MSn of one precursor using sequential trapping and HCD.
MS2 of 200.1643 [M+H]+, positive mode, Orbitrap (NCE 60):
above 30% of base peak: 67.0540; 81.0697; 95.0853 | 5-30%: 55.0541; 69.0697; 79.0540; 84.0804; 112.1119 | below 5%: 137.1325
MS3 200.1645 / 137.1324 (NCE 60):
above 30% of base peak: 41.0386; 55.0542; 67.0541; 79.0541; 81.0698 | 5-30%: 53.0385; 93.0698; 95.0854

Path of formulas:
C11H22NO2+, minus CH5NO2 gives C10H17+
Formula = C11H21NO2
Smiles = CC1CCC(C(C)C)C(N)(C(=O)O)C1
